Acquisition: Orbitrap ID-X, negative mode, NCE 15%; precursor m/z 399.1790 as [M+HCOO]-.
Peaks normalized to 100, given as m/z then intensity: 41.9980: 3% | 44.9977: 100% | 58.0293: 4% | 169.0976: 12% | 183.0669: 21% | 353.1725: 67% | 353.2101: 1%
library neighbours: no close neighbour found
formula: C18H22N6O2
rdbe: 11
smiles: c1cccc(-n2cnnc2Cc2noc(C(CC(C)C)NC(C)=O)n2)c1
